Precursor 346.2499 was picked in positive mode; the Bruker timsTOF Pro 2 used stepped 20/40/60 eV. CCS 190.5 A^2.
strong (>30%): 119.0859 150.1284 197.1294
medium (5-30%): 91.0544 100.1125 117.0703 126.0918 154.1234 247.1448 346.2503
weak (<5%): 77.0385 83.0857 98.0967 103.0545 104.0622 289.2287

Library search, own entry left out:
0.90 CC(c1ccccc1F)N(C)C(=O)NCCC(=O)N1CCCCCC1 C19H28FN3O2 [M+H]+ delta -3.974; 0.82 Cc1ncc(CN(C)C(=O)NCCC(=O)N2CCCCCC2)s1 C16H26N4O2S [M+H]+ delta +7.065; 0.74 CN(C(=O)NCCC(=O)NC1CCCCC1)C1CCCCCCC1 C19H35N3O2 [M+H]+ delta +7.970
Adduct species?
[M+H]+
Neutral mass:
345.2416
What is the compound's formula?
C20H31N3O2
For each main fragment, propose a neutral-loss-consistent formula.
247.1448 C14H19N2O2+; 197.1294 C10H17N2O2+; 154.1234 C9H16NO+; 150.1284 C10H16N+; 126.0918 C7H12NO+; 119.0859 C9H11+; 100.1125 C6H14N+; 91.0544 C7H7+
Which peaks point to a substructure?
91.0544 = benzyl/tropylium
Output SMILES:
CCc1ccc(CN(C)C(=O)NCCC(=O)N2CCCCCC2)cc1
